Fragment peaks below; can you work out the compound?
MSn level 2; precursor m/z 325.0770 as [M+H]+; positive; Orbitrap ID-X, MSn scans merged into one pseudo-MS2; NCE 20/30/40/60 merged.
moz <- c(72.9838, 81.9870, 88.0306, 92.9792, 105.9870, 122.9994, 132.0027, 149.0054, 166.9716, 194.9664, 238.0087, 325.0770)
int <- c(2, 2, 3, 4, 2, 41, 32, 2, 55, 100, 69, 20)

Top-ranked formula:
C15H17ClN2O2S
Inferred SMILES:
O=C(NCCN1CCOCC1)c1sc2ccccc2c1Cl
